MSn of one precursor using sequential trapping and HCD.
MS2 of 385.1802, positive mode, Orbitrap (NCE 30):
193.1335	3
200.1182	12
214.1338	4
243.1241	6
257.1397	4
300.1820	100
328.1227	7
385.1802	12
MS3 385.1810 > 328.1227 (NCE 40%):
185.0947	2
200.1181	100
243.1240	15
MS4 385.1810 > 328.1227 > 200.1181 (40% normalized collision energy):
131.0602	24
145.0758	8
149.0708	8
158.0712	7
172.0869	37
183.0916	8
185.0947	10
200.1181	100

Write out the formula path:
C19H25N6OS+ -(C3H7N)-> C16H18N5OS+ -(C4H4N2OS)-> C12H14N3+
How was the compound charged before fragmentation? [M+H]+. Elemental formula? C19H24N6OS. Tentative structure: N1(C)CC(c2ccnc(N3CCCC3)n2)C2(C1)CN(C(=O)c1nccs1)C2.
